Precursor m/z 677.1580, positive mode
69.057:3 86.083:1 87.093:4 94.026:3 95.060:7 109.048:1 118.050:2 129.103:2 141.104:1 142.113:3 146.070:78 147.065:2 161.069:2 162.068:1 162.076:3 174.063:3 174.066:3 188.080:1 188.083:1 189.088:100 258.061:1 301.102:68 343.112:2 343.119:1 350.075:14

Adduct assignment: [2M+Na]+
Formula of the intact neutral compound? C14H15F2N3O2S
Q: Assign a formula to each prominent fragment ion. 95.060 C5H7N2+
Propose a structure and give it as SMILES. CN(Cc1cnn(C)c1)C(=O)CS(=O)c1ccc(F)cc1F
Which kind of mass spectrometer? Bruker timsTOF Pro 2
Collision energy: 60 eV
CCS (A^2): 246.3
